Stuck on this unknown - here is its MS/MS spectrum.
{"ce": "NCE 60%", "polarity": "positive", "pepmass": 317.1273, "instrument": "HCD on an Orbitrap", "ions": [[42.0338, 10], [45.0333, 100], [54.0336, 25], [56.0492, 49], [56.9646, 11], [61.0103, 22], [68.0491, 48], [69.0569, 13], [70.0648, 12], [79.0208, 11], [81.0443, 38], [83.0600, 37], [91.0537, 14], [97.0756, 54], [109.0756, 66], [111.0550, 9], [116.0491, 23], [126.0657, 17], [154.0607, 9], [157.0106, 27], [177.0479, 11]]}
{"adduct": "[M+H]+", "formula": "C12H20N4O4S", "smiles": "COCC(=O)N1CCN(S(=O)(=O)c2c(C)cnn2C)CC1"}
